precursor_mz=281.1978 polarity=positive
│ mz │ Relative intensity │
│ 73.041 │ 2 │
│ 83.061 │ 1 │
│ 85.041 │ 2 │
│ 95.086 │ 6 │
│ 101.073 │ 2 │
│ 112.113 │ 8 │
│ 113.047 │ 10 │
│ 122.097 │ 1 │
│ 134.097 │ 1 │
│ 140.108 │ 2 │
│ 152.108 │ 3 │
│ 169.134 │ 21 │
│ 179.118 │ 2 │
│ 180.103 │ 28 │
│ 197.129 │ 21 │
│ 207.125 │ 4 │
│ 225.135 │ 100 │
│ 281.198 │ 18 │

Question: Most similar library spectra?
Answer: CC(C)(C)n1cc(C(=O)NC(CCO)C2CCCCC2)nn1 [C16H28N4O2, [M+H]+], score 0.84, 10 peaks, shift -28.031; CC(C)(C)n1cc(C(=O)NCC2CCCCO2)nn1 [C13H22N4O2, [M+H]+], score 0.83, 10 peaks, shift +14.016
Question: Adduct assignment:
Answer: [M+H]+
Question: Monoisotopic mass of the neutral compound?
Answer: 280.1899
Question: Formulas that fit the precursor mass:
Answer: C14H24N4O2 (+2.1 ppm), C12H29N2O3P (-3.8 ppm), C13H29ClN2O2 (-4.4 ppm); 7 CHNOPSFCl formulas within 10 ppm
Question: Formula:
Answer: C14H24N4O2
Question: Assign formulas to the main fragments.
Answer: 225.135 C10H17N4O2+; 207.125 C10H15N4O+; 113.047 C3H5N4O+; 112.113 C7H14N+; 95.086 C7H11+
Question: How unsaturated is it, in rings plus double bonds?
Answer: 5
Question: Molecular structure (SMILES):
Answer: CC(C)(C)n1cc(C(=O)NC(CO)C2CCCC2)nn1
Question: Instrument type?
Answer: Bruker timsTOF Pro 2
Question: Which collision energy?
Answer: 20 eV
Question: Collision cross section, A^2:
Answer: 173.1
